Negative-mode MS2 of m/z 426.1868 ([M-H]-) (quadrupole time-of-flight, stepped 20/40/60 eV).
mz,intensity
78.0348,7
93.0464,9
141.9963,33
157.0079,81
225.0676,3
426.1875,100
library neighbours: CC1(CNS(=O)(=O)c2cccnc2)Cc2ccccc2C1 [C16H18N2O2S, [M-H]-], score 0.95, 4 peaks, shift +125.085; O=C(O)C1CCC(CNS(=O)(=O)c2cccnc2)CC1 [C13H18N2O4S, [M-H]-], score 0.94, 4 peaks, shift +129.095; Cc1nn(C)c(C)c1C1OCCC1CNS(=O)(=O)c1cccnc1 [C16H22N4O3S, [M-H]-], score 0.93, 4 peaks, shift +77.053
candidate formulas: C23H29N3O3S (+2.6 ppm), C14H34N7O2PS2 (-2.9 ppm), C25H27F2NO3 (-4.3 ppm), C19H38ClNO3S2 (-9.6 ppm); 120 CHNOPSFCl formulas within 10 ppm
formula: C23H29N3O3S
precursor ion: C23H28N3O3S-
smiles: CC(NC(=O)C1CCN(S(=O)(=O)c2cccnc2)CC1)c1ccc2c(c1)CCCC2
